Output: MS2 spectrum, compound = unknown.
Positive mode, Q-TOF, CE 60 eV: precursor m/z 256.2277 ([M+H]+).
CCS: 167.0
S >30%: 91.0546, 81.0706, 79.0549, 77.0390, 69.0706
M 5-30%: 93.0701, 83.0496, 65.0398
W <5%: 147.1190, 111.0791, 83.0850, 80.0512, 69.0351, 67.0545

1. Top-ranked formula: C15H29NO2
2. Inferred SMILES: CC1CCC(NCC2(CCO)CCOC2)CC1C
3. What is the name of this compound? 2-(3-{[(3,4-dimethylcyclohexyl)amino]methyl}oxolan-3-yl)ethan-1-ol
